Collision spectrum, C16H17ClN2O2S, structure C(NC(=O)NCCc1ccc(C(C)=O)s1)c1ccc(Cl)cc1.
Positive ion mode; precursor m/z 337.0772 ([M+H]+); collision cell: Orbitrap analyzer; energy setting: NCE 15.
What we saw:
125.015=1000;
295.067=350;
320.051=236;
142.042=203;
153.037=137;
235.034=85;
170.063=73;
128.053=72
